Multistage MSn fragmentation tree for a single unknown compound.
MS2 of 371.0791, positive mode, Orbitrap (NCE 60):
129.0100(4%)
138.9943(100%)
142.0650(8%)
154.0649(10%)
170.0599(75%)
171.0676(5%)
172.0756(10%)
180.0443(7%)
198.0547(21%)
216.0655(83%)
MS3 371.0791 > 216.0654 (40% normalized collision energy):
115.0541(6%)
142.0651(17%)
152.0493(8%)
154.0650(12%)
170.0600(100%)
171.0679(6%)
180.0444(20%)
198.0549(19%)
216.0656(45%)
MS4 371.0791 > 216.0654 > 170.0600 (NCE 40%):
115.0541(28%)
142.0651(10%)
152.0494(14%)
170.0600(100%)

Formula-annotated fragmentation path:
C19H16ClN2O4+ -(C7H6ClNO)-> C12H10NO3+ -(CH2O2)-> C11H8NO+
adduct: [M+H]+
formula: C19H15ClN2O4
smiles: O=C(NC(Cc1cc(=O)[nH]c2ccccc12)C(=O)O)c1ccccc1Cl
